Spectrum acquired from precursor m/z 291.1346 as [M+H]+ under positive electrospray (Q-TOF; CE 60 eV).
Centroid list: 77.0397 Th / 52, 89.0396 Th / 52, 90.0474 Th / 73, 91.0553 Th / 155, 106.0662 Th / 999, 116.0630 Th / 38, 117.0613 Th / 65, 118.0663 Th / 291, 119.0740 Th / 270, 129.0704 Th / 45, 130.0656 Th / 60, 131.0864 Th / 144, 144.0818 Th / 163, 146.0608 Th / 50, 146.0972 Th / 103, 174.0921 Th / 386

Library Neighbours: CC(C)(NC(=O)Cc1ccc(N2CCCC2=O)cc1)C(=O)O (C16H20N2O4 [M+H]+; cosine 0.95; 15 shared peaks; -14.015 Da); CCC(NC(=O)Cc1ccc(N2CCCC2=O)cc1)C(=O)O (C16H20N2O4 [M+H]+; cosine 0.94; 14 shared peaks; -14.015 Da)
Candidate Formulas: C15H18N2O4 (+2.3 ppm), C13H23O5P (-3.4 ppm), C13H23FN2S2 (-4.6 ppm), C11H22F3O3P (+5.0 ppm); 28 CHNOPSFCl formulas within 10 ppm
Formula: C15H18N2O4
Diagnostic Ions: 91.0553 = benzyl/tropylium, 77.0397 = phenyl
Smiles: CC(NC(=O)Cc1ccc(N2CCCC2=O)cc1)C(=O)O
